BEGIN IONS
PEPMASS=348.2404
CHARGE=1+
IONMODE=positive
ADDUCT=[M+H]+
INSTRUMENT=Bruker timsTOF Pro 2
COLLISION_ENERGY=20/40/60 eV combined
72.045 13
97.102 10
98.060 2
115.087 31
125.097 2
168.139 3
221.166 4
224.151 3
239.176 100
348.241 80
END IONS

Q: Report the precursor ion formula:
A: C18H30N5O2+
Q: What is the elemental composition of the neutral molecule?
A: C18H29N5O2
Q: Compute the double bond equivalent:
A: 7
Q: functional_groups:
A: amide
Q: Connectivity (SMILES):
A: n1ncn(CCNC(=O)C(C)NC(=O)CC2CCCCC2)c1C1CC1
Q: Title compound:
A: 2-(2-cyclohexylacetamido)-N-[2-(3-cyclopropyl-4H-1,2,4-triazol-4-yl)ethyl]propanamide
